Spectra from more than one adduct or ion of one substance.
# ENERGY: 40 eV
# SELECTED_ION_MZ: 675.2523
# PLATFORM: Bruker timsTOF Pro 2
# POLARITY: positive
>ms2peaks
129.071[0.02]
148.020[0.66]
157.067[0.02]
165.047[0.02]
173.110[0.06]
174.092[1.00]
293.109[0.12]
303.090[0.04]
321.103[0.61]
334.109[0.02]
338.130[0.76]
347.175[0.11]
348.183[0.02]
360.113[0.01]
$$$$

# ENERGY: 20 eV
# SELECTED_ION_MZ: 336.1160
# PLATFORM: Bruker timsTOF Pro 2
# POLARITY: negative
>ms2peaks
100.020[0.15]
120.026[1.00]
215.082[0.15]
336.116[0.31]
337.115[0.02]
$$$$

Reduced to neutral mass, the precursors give 337.1225 from 675.2523 as [2M+H]+, 337.1233 from 336.1160 as [M-H]-.
Formula: C19H16FN3O2
Fragments: from the [M-H]- precursor, 215.082 C12H11N2O2-, 120.026 C7H3FN-, 100.020 C7H2N-
Smiles: N#Cc1ccc(F)c(C(=O)NC2CCC(=O)NC2c2ccccc2)c1
